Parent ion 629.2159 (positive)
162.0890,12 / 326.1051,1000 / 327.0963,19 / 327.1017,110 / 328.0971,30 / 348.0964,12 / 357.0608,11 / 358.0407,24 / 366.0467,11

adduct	[2M+Na]+
neutral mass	303.1140
formula	C13H21NO5S
groups	carboxylic acid, amide, sulfone, piperidine
smiles	C1C(C(=O)N2CCCCC2CCC(=O)O)CCS1(=O)=O
name	3-[1-(1,1-dioxo-1lambda6-thiolane-3-carbonyl)piperidin-2-yl]propanoic acid
instrument	Bruker timsTOF Pro 2
collision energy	60 eV
ccs	233.1
